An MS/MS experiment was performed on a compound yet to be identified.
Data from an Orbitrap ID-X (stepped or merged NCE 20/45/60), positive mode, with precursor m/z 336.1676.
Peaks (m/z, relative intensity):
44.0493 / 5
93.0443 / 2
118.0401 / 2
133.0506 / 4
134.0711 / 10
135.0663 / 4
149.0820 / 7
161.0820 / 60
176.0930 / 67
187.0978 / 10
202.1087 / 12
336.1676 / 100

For [M+H]+ the neutral molecule weighs 336.1676 - 1.0073 = 335.1603.
Got 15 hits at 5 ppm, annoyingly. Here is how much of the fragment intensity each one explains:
C8H18F5N9 -0.6 ppm, 15%
C16H17N9 -1.1 ppm, 100%
C15H21N5O4 +2.9 ppm, 100%
C13H23F2N5OS +3.5 ppm, 15%
C13H18FN9O -4.5 ppm, 100%
Result: C16H17N9 (-1.1 ppm, RDBE 13). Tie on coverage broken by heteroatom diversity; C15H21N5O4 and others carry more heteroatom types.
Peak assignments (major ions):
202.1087 C10H12N5+, loss of C6H6N4
187.0978 C10H11N4+, loss of C6H7N5
176.0930 C8H10N5+, loss of C8H8N4
161.0820 C8H9N4+, loss of C8H9N5
149.0820 C7H9N4+, loss of C9H9N5
133.0506 C6H5N4+, loss of C10H13N5
44.0493 C2H6N+, loss of C14H12N8
Substructures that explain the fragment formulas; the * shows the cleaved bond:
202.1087 *N1CCN(c2ccn3nccc3n2)CC1
187.0978 *CCN(CC*)c1ccn2nccc2n1
133.0506 *c1ncnc2c1ncn2C
The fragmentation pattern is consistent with Cn1cnc2c(N3CCN(c4ccn5nccc5n4)CC3)ncnc21, formula C16H17N9.
